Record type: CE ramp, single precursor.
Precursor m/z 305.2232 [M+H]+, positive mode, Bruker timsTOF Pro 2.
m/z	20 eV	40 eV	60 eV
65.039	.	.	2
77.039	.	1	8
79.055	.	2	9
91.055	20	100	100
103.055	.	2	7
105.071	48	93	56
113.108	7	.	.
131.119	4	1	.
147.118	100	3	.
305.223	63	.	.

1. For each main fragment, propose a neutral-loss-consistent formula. 147.118 C11H15+
2. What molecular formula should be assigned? C18H28N2O2
3. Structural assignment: C1C(CCO)NCCN1C(=O)C(CC)(CC)c1ccccc1
4. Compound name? 2-ethyl-1-[3-(2-hydroxyethyl)piperazin-1-yl]-2-phenylbutan-1-one
